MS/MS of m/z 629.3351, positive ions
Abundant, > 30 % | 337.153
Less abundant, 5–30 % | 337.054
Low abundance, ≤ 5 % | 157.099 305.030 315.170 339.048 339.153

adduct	[2M+H]+
formula	C18H22N2O3
precursor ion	C36H45N4O6+
smiles	c1cccc2oc(C(C)NC(=O)NC3C=CC(CO)C3)c(C)c12
instrument	Bruker timsTOF Pro 2
collision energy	stepped 20/40/60 eV
ccs	238.1
